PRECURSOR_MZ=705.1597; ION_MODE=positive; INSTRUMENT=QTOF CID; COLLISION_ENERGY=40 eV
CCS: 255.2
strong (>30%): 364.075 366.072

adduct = [2M+Na]+
formula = C16H20ClNO3S
